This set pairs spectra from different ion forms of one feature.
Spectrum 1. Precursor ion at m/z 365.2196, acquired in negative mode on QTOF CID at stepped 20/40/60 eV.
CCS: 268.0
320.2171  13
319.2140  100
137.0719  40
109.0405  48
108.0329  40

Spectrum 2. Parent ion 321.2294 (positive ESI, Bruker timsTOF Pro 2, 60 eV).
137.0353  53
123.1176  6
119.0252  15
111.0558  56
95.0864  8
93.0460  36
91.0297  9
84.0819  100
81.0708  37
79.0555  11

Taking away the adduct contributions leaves 320.2214 from 365.2196 as [M+HCOO]-, 320.2221 from 321.2294 as [M+H]+.
{"formula": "C17H28N4O2", "fragments": "from the [M+H]+ precursor, 137.0353 C6H5N2O2+, 111.0558 C5H7N2O+, 93.0460 C5H5N2+, 84.0819 C5H10N+, 81.0708 C6H9+", "smiles": "CCOc1ncccc1NC(=O)NC1CC(C)(C)NC(C)(C)C1", "name": "3-(2-ethoxypyridin-3-yl)-1-(2,2,6,6-tetramethylpiperidin-4-yl)urea"}
